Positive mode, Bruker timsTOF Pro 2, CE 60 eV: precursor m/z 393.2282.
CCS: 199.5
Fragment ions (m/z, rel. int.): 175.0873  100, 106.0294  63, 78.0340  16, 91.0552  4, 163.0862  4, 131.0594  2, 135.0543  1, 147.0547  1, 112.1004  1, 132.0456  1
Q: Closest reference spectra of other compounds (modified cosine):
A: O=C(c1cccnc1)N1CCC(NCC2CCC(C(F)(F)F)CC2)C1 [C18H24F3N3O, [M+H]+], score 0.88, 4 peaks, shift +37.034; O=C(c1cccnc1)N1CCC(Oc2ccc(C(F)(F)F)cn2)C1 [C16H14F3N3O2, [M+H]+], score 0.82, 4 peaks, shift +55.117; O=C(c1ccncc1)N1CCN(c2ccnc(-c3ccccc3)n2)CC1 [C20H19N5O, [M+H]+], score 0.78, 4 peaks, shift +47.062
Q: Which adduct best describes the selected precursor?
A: [M+H]+
Q: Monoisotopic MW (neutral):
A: 392.2212
Q: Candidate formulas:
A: C23H28N4O2 (-0.8 ppm), C13H29FN10OS (-5.4 ppm), C15H29FN6O5 (+6.6 ppm), C18H34ClFN4S (+8.3 ppm), C26H32OS (+9.0 ppm); 55 CHNOPSFCl formulas within 10 ppm
Q: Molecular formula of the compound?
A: C23H28N4O2
Q: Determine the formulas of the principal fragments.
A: 175.0873 C10H11N2O+, 163.0862 C9H11N2O+, 106.0294 C6H4NO+, 91.0552 C7H7+, 78.0340 C5H4N+
Q: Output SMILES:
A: C1CC1N(Cc1ccccc1)C(=O)CN1CCCN(C(=O)c2ccncc2)CC1
